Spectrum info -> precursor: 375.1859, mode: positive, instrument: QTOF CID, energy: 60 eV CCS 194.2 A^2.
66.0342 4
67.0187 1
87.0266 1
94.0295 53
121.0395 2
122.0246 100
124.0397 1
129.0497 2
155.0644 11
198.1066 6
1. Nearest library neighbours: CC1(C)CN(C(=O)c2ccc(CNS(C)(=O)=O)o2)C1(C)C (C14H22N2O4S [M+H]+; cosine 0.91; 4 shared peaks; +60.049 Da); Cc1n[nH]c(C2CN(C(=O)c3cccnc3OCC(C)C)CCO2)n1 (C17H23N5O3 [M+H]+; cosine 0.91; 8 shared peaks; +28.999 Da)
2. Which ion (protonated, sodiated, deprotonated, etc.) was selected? [M+H]+
3. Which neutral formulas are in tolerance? C19H26N4O2S (+2.6 ppm), C11H22F4N8O2 (-4.2 ppm), C17H25F3N4S (+9.1 ppm); 77 CHNOPSFCl formulas within 10 ppm
4. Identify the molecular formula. C19H26N4O2S
5. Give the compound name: 1-(4,5-dimethyl-1,3-thiazol-2-yl)-4-[2-(2-methylpropoxy)pyridine-3-carbonyl]piperazine
6. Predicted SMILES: Cc1nc(N2CCN(C(=O)c3cccnc3OCC(C)C)CC2)sc1C
